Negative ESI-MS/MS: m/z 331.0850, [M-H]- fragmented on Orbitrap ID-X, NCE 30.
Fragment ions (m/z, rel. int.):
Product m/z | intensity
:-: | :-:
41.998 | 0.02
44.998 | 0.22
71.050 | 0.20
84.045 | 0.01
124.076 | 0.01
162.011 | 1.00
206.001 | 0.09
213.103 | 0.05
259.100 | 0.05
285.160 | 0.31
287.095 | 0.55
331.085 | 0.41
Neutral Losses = CO2 (carbon dioxide) to 287.095
Formula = C17H17ClN2O3
Smiles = CC1(C(=O)O)CCCN(C(=O)c2ccc(Cl)c3cccnc23)C1
